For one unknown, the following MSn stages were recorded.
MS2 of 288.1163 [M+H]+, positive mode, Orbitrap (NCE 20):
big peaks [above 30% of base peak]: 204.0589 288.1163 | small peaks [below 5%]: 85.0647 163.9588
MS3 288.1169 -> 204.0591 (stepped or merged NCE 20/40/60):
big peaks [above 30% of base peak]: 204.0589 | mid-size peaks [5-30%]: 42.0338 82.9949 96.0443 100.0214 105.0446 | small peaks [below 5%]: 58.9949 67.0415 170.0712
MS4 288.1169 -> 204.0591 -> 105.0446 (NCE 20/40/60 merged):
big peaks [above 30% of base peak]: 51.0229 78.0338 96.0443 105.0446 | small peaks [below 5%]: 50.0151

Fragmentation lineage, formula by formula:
C15H18N3OS+ -(C5H8O)-> C10H10N3S+
FORMULA	C15H17N3OS
SMILES	Cc1cc(SCC2CCCO2)nc(-c2ccccn2)n1
